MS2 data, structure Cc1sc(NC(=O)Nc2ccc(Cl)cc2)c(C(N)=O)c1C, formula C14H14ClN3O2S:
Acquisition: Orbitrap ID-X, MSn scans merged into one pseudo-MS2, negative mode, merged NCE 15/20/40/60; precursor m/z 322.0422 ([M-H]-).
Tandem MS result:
322.0412: 4 "C14H13ClN3O2S-"
195.0232: 22 "C8H7N2O2S-"
169.0433: 84
152.0175: 2 "C7H6NOS-"
135.0563: 100 "C7H7N2O-"
126.0381: 44 "C6H8NS-"
120.0329: 28
119.0251: 14
111.0149: 4 "C5H5NS-"
108.0454: 4
99.0273: 3
41.9984: 21 "CNO-"
